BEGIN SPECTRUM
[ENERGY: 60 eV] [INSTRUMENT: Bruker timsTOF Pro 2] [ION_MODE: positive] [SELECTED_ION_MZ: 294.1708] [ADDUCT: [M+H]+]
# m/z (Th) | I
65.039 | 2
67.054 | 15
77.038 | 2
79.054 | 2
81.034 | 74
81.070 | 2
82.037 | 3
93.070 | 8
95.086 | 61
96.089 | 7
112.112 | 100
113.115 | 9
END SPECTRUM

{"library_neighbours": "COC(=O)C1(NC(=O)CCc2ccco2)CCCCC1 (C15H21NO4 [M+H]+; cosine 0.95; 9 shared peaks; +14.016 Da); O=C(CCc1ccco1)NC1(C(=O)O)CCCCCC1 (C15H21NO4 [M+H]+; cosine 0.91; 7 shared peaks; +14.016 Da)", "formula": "C16H23NO4", "smiles": "COC(=O)C1(NC(=O)CCc2ccco2)CCCCCC1", "name": "methyl 1-[3-(furan-2-yl)propanamido]cycloheptane-1-carboxylate"}
